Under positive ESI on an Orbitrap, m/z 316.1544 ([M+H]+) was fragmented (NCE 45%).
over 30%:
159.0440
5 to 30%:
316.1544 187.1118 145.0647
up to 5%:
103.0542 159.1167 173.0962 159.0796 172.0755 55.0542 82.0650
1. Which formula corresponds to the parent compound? C18H21NO4
2. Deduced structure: Cc1cccc2oc(C(=O)N3CC(C)(C)OC4COCC43)cc12
3. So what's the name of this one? rac-(4aR,7aS)-2,2-dimethyl-4-(4-methyl-1-benzofuran-2-carbonyl)-hexahydro-2H-furo[3,4-b][1,4]oxazine
